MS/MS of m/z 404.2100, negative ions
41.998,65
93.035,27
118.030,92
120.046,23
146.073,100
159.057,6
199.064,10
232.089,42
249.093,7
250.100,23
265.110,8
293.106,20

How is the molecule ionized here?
[M-H]-
Possible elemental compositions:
C16H33F2NO8 (-0.4 ppm), C16H32F4N3O2P (+1.1 ppm), C15H29ClFN9O (+1.3 ppm), C23H27N5O2 (+2.0 ppm), C15H31F4N5OS (-3.1 ppm); 33 CHNOPSFCl formulas within 5 ppm
Neutral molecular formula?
C23H27N5O2
Write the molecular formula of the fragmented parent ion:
C23H26N5O2-
Enter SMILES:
Cc1cc(C(=O)NC2CC3(CCN(C)CC3)Oc3ccccc32)c2c(C)[nH]nc2n1
Instrument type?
Orbitrap ID-X
Collision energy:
NCE 60%
